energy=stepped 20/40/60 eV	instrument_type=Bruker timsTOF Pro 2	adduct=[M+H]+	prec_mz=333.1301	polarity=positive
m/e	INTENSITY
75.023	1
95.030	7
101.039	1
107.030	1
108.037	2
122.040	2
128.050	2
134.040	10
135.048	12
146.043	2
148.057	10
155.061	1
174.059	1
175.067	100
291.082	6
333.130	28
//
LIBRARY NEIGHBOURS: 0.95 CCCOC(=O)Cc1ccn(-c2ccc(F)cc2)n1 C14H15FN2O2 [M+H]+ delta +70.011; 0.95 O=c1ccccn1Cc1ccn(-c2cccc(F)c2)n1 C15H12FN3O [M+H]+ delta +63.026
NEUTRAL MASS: 332.1219
CANDIDATE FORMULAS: C19H18F2O3 (+1.3 ppm), C15H17FN6S (+2.6 ppm), C14H27ClF2S2 (+5.3 ppm), C10H20N8OS2 (+8.1 ppm), C18H20O6 (-9.5 ppm); 71 CHNOPSFCl formulas within 10 ppm
FORMULA: C15H17FN6S
FRAGMENTS: 291.082 C12H12FN6S+; 175.067 C10H8FN2+; 95.030 C6H4F+
NEUTRAL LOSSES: C3H6 (propene) to 291.082
SMILES: n1nc(SCc2ccn(-c3cccc(F)c3)n2)n(C(C)C)c1N
